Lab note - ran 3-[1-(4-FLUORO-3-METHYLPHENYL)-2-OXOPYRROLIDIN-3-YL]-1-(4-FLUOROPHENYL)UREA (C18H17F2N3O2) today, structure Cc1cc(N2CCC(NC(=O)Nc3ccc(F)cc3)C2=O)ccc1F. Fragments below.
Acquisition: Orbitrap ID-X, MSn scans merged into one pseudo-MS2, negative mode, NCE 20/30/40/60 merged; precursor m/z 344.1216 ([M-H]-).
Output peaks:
strong (>30%): 110.041 [C6H5FN-] 233.073 344.121 [C18H16F2N3O2-]
medium (5-30%): 40.019 [C2H2N-] 41.998 [CNO-] 82.030 [C4H4NO-] 90.035 [C6H4N-] 177.083 [C10H10FN2-]
